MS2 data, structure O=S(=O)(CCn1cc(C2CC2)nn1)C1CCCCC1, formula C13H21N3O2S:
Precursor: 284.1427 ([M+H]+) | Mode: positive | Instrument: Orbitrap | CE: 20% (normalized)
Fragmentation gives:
* 202.0647;100.0 (C7H12N3O2S+)
* 184.0540;49.8 (C7H10N3OS+)
* 284.1433;47.2 (C13H22N3O2S+)
* 122.0713;14.7 (C6H8N3+)
* 83.0855;5.1 (C6H11+)
